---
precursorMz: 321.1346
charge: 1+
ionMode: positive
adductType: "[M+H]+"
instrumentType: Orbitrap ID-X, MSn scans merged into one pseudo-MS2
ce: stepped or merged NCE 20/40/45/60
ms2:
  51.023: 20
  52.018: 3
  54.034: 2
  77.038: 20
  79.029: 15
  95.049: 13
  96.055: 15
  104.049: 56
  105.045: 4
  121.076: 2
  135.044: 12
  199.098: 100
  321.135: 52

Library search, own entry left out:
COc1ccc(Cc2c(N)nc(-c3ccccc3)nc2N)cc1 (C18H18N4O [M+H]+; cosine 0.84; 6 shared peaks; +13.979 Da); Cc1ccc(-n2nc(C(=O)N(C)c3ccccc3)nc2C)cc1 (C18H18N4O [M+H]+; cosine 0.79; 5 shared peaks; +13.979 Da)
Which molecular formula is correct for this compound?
C18H16N4O2
Product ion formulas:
199.098 C11H11N4+, 135.044 C8H7O2+, 95.049 C6H7O+, 77.038 C6H5+
How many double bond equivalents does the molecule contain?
13
Compound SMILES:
Nc1nc(-c2ccccc2)nc(N)c1Cc1ccc2c(c1)OCO2
What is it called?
6-amino-5-(1,3-benzodioxol-5-ylmethyl)-2-phenyl-4-pyrimidinylamine
